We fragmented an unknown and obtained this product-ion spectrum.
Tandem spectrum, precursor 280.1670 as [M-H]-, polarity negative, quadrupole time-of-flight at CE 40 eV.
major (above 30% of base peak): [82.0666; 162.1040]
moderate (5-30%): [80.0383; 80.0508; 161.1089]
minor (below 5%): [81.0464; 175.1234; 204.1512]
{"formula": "C14H23N3O3", "smiles": "COCC1(C(=O)O)CCCN1Cc1cnn(C(C)C)c1", "name": "2-(methoxymethyl)-1-{[1-(propan-2-yl)-1H-pyrazol-4-yl]methyl}pyrrolidine-2-carboxylic acid"}
